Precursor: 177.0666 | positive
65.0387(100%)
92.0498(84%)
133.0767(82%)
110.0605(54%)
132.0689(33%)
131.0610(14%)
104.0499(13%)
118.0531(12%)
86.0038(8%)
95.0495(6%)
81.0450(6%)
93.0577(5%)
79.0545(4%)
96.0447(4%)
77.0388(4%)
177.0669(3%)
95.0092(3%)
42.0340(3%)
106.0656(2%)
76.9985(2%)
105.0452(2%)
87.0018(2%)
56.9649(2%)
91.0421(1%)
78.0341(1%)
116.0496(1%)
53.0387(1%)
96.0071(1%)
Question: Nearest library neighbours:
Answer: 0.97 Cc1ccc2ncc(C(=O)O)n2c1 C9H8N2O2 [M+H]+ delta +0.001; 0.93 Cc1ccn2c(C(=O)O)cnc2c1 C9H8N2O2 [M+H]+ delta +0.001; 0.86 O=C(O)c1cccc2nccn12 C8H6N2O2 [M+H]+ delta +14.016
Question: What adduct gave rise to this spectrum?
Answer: [M+H]+
Question: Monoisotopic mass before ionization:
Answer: 176.0586
Question: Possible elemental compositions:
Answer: C6H9FN2O3 (-2.3 ppm), C9H8N2O2 (+4.2 ppm)
Question: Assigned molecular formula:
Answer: C9H8N2O2
Question: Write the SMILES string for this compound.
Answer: Cc1cccc2ncc(C(=O)O)n12
Question: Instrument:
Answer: Orbitrap ID-X
Question: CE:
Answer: 60% (normalized)
